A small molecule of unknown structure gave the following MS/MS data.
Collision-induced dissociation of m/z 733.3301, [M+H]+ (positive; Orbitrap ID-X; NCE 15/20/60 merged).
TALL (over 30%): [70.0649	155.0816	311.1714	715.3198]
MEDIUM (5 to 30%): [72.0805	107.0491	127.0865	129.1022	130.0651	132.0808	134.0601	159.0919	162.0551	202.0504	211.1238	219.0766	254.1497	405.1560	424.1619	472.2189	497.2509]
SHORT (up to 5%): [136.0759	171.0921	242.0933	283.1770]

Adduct [M+H]+ -> M = 733.3301 - 1.0073 = 732.3228 Da
With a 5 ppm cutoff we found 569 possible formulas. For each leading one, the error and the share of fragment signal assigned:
C37H43ClF2N10O2 +0.2 ppm, 100%
C28H45F5N8O9 -0.2 ppm, 100%
C36H52N4O8S2 +0.2 ppm, 100%
C36H44N8O9 -0.4 ppm, 100%
Candidate C36H44N8O9 preferred (-0.4 ppm, RDBE 19); candidates such as C28H45F5N8O9 achieve the same coverage only with more heteroatom kinds.
Assigned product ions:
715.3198 C36H43N8O8+, loss of water (H2O)
159.0919 C10H11N2+, loss of C26H34N6O9; tryptophan immonium
132.0808 C9H10N+, loss of C27H35N7O9
130.0651 C9H8N+, loss of C27H37N7O9; indolylmethyl (quinolinium)
107.0491 C7H7O+, loss of C29H38N8O8
72.0805 C4H10N+, loss of C32H35N7O9; valine immonium
70.0649 C4H8N+, loss of C32H37N7O9; pyrrolinium (proline/pyrrolidine immonium)
Biosynthesis-based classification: Amino acids and Peptides > Oligopeptides
Which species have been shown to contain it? Aspergillus flavipes
Output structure CC(C)C1NC(=O)CNC(=O)C2CCCN2C(=O)C(Cc2c[nH]c3ccccc23)NC(=O)CNC(=O)C(C(O)c2ccc(O)cc2)NC(=O)CNC1=O, formula C36H44N8O9.
